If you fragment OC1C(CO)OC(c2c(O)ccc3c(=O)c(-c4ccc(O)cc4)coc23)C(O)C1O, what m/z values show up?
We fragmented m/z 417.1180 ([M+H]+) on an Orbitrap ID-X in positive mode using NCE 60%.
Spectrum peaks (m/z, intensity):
307.097 10
297.076 39 C17H13O5+
281.081 24 C17H13O4+
279.065 15 C17H11O4+
269.081 6 C16H13O4+
268.073 87 C16H12O4+
267.065 100 C16H11O4+
240.078 30 C15H12O3+
239.070 36 C15H11O3+
223.075 11 C15H11O2+
195.080 8 C14H11O+
107.049 9
